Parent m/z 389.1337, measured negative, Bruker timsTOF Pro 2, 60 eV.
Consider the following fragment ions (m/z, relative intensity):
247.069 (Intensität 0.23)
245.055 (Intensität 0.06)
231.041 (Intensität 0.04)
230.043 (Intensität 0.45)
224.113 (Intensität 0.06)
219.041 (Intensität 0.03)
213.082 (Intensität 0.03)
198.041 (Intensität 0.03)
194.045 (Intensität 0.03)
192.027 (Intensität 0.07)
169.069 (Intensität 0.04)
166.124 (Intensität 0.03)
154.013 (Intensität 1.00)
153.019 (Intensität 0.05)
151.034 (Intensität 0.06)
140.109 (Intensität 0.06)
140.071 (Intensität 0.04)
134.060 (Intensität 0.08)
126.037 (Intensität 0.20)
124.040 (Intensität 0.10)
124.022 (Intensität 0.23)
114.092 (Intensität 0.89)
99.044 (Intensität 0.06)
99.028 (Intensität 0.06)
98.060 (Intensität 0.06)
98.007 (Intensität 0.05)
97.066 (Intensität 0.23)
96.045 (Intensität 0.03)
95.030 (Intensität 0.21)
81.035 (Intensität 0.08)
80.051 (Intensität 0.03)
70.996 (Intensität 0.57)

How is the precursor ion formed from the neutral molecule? [M-H]-. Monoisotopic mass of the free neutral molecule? 390.1413. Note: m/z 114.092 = C6H12NO-. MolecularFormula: C20H23FN2O3S. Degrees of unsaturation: 10. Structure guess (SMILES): O=C(CC(C)(C)CC(=O)O)NC1CCCc2nc(-c3ccc(F)cc3)sc21.
